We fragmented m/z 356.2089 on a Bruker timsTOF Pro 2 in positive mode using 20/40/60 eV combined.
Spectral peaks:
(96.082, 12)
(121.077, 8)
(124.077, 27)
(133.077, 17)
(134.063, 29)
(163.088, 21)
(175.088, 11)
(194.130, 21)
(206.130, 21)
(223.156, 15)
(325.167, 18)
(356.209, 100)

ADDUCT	[M+H]+
NEUTRAL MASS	355.2008
PRECURSOR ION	C19H26N5O2+
FRAGMENTS	206.130 C11H16N3O+; 194.130 C10H16N3O+; 163.088 C9H11N2O+; 134.063 C8H8NO+; 124.077 C7H10NO+
FORMULA	C19H25N5O2
RDBE	10
GROUPS	amide, lactam, pyridine, imidazole
SMILES	CN1C(=O)CCC(CNC(=O)Cc2ccc(C)nc2)C1c1nccn1C
